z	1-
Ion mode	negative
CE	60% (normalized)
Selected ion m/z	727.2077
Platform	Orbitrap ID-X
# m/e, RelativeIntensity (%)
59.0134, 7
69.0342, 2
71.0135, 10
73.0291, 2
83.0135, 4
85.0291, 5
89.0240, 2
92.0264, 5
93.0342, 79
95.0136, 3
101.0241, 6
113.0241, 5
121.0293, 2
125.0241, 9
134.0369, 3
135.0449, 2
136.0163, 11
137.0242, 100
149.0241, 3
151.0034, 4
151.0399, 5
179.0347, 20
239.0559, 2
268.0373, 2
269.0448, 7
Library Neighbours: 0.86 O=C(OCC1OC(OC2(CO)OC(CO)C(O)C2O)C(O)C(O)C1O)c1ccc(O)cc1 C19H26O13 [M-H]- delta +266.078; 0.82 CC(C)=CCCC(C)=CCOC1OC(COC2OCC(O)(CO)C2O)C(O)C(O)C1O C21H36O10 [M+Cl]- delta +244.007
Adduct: [M+HCOO]-
Formula: C31H38O17
Fragments: 179.0347 C9H7O4-, 137.0242 C7H5O3-, 136.0163 C7H4O3-, 93.0342 C6H5O-, 71.0135 C3H3O2-
Class: Cinnamic acids and derivatives / Hydroxycinnamic acids and derivatives
Smiles: COc1cc(C=CC(=O)OC2C(O)C(CO)OC2(CO)OC2OC(COC(=O)c3ccc(O)cc3)C(O)C(O)C2O)cc(OC)c1OC
Name: Tenuifoliside A
Main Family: Polygalaceae
